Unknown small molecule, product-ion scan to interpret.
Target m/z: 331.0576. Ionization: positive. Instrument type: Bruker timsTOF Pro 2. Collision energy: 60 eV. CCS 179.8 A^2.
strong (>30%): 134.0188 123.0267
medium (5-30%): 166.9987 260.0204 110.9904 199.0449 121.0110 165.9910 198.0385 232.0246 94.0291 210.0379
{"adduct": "[M+H]+", "formula": "C16H14N2O2S2", "smiles": "C1CN(C(C)=O)Cc2cc(-c3csc(-c4ccco4)n3)sc21"}
